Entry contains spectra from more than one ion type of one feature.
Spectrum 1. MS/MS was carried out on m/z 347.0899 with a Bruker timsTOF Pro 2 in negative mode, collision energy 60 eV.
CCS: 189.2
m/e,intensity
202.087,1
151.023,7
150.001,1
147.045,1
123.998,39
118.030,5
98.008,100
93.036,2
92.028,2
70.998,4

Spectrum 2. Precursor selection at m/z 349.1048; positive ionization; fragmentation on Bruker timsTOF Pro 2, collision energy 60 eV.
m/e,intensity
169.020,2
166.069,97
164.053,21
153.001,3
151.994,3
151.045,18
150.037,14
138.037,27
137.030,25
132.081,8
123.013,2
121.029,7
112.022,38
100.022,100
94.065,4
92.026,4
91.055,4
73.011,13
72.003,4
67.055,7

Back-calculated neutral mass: 348.0972 from 347.0899 as [M-H]-; 348.0975 from 349.1048 as [M+H]+.
FORMULA	C17H20N2O2S2
FRAGMENTS	from the [M-H]- precursor, 151.023 C8H7OS-, 123.998 C6H4OS-, 118.030 C7H4NO-, 98.008 C4H4NS-
SMILES	Cc1csc(C2(NC(=O)c3ccc(S(C)=O)cc3)CCCC2)n1
